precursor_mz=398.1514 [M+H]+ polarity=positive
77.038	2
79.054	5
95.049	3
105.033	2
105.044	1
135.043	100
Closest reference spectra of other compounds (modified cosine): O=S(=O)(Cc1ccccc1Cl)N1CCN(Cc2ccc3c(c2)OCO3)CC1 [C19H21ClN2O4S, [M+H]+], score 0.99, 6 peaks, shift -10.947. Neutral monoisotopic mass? 397.1438. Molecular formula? C21H20FN3O4. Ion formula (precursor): C21H21FN3O4+. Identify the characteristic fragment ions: 135.043 = methylenedioxybenzyl or methoxybenzoyl. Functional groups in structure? amide; benzene ring; pyrazole; aryl fluoride. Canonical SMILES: CCCOc1cn(-c2ccc(F)cc2)nc1C(=O)NCc1ccc2c(c1)OCO2. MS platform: Orbitrap ID-X. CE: NCE 60.
